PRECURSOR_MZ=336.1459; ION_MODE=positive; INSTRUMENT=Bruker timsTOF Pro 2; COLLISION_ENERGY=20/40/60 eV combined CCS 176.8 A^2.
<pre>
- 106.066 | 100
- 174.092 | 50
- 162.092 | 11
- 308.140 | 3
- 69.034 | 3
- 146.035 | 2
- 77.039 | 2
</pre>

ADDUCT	[M+H]+
CANDIDATE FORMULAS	C18H17N5O2 (+1.2 ppm), C15H18FN5O3 (-2.2 ppm), C13H18ClN9 (+3.7 ppm), C12H21F4NO5 (+9.1 ppm); 49 CHNOPSFCl formulas within 10 ppm
FORMULA	C18H17N5O2
FRAGMENTS	174.092 C11H12NO+; 162.092 C10H12NO+; 106.066 C7H8N+
RDBE	13
GROUPS	amide; benzene ring
SMILES	O=C(NCc1ccc(NC(=O)C2CC2)cc1)c1ccc2[nH]nnc2c1
